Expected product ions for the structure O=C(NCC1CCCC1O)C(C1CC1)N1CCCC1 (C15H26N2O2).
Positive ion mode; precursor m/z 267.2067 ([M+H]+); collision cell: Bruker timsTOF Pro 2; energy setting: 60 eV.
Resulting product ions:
add_peak(70.066, 9) / add_peak(79.055, 8) / add_peak(80.050, 11) /
add_peak(81.058, 8) / add_peak(81.070, 7) / add_peak(82.066, 13) /
add_peak(109.089, 5) / add_peak(124.112, 100)
